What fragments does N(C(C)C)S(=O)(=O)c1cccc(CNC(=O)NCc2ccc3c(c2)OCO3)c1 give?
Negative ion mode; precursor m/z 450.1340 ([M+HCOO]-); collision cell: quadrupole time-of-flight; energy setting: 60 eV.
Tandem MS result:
m/z                 RelativeIntensity % Annotation
63.9633             23.1                O2S-
64.9714             12.5                HO2S-
91.0188             8.2                 C6H3O-
118.0673            24.8                C8H8N-
121.0771            10.4                C7H9N2-
122.0290            100.0               C3H8NO2S-
146.0243            12.9
147.0924            36.5                C9H11N2-
163.1246            6.5
170.0280            15.4                C7H8NO2S-
185.0389            38.2                C7H9N2O2S-
198.0600            56.3                C9H12NO2S-
211.0169            6.6                 C8H7N2O3S-
225.0705            47.4                C10H13N2O2S-
227.0869            92.7
253.0639            13.7                C11H13N2O3S-
CCS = 202.2
